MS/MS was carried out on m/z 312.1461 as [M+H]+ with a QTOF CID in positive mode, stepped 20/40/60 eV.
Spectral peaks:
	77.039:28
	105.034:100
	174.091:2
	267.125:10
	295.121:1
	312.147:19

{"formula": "C16H17N5O2", "smiles": "NC(=O)c1cncc(N2CCN(C(=O)c3ccccc3)CC2)n1"}
